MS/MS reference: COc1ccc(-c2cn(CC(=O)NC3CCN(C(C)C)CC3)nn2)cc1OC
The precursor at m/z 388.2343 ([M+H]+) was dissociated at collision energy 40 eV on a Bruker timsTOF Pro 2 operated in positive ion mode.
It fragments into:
tall, above 30% of base peak: [169.134]
medium, 5-30%: [82.065; 110.097; 126.128; 126.092; 84.081; 112.076; 124.112; 72.081; 86.097; 176.071]
short, below 5%: [141.139]
CCS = 206.2
